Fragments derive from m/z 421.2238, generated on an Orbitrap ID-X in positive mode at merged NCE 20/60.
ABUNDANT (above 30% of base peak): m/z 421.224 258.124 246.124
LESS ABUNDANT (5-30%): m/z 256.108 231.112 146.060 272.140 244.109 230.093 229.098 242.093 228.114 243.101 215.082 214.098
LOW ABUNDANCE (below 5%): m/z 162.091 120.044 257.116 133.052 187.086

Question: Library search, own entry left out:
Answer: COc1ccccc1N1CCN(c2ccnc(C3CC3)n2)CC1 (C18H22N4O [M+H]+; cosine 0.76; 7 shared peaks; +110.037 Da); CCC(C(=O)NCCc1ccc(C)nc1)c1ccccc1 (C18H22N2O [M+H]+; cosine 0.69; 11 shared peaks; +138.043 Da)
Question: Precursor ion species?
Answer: [M+H]+
Question: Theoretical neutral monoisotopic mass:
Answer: 420.2161
Question: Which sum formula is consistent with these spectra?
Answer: C24H28N4O3
Question: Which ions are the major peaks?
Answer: 272.140 C15H18N3O2+; 258.124 C14H16N3O2+; 256.108 C14H14N3O2+; 246.124 C13H16N3O2+; 244.109 C13H14N3O2+; 231.112 C13H15N2O2+; 230.093 C12H12N3O2+; 146.060 C9H8NO+
Question: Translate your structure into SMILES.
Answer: COc1cc2nc(C3CC3)nc(N3CCN(c4ccccc4OC)CC3)c2cc1OC
